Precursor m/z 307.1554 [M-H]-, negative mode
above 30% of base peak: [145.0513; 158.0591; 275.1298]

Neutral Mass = 308.1637
Candidate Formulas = C15H26F2O2S (+1.7 ppm), C18H20N4O (-3.4 ppm), C11H25N4O4P (+4.3 ppm); 13 CHNOPSFCl formulas within 5 ppm
Formula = C18H20N4O
Fragments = 275.1298 C17H15N4-; 158.0591 C8H6N4-; 145.0513 C7H5N4-
Smiles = CCC(CNc1ncnc2cnccc12)(OC)c1ccccc1
Name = N-(2-Methoxy-2-phenylbutyl)pyrido[3,4-d]pyrimidin-4-amine
Instrument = Orbitrap ID-X
Collision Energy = 45% (normalized)
